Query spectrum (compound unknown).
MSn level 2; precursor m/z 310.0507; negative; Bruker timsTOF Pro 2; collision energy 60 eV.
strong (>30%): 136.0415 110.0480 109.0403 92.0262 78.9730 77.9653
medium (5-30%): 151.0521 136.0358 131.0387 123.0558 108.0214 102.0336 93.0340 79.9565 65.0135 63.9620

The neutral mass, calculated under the [M-H]- assumption, is 310.0507 + 1.0073 = 311.0580 Da.
68 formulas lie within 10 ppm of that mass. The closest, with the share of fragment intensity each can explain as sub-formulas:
C12H13N3O5S +1.2 ppm, 100%
C10H15F2N3O2S2 +1.9 ppm, 95%
C9H14FN3O6S -2.4 ppm, 100%
C14H10N5O2P +2.5 ppm, 84%
C8H12F2N5O4P -4.9 ppm, 85%
Candidate C12H13N3O5S preferred (+1.2 ppm, RDBE 8); candidates such as C9H14FN3O6S achieve the same coverage only with more heteroatom kinds.
Main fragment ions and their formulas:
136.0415 C7H6NO2-, loss of C5H6N2O3S
109.0403 C5H5N2O-, loss of C7H7NO4S
79.9565 O3S-, loss of C12H12N3O2
78.9730 HNO2S-, loss of C12H11N2O3
77.9653 NO2S-, loss of C12H12N2O3
65.0135 C3HN2-, loss of C9H11NO5S
63.9620 O2S-, loss of C12H12N3O3
Fragment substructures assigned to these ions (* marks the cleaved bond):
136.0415 *Cc1cccc([N+](=O)[O-])c1
109.0403 *Nc1onc(C)c1C
78.9730 *NS(*)(=O)=O
77.9653 *NS(*)(=O)=O
This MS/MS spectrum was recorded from Cc1noc(NS(=O)(=O)Cc2cccc([N+](=O)[O-])c2)c1C, which has the formula C12H13N3O5S.
